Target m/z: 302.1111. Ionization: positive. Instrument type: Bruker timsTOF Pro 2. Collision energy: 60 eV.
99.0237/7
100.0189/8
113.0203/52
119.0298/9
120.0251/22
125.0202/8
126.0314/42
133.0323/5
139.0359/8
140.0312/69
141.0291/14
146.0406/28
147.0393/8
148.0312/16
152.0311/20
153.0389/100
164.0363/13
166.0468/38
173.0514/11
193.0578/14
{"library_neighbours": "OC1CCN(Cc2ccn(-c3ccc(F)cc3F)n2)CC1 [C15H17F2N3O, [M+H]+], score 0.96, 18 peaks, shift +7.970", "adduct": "[M+H]+", "formula": "C16H13F2N3O", "smiles": "Cc1ccn(Cc2ccn(-c3ccc(F)cc3F)n2)c(=O)c1"}
